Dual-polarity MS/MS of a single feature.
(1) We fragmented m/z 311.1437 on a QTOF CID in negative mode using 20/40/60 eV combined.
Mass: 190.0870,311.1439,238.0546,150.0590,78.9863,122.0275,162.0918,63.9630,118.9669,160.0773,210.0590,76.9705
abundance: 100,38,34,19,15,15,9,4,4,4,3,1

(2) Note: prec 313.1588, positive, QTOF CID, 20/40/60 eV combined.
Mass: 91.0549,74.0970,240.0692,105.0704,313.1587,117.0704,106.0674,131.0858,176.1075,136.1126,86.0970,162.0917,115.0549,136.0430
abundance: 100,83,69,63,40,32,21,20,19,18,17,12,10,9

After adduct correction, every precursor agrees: 312.1510 from 311.1437 as [M-H]-; 312.1515 from 313.1588 as [M+H]+.
{"formula": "C15H24N2O3S", "fragments": "from the [M-H]- precursor, 238.0546 C11H12NO3S-, 162.0918 C10H12NO-, 150.0590 C5H12NO2S-, 122.0275 C3H8NO2S-, 78.9863 CH3O2S-", "smiles": "CCN(CC)S(=O)(=O)CC(=O)NCCCc1ccccc1", "name": "2-(diethylsulfamoyl)-N-(3-phenylpropyl)acetamide"}
